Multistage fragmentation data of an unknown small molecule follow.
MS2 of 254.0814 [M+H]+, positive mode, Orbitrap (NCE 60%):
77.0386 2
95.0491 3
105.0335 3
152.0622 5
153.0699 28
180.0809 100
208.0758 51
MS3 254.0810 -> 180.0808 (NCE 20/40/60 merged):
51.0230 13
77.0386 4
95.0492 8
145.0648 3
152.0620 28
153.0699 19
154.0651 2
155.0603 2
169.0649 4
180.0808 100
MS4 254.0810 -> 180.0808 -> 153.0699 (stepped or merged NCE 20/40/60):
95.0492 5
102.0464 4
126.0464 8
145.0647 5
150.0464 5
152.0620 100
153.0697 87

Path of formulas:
C15H12NO3+ -(C2H2O3)-> C13H10N+ -(CHN)-> C12H9+
Q: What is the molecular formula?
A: C15H11NO3
Q: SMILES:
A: O=C(O)Cc1cccc2oc(-c3ccccc3)nc12
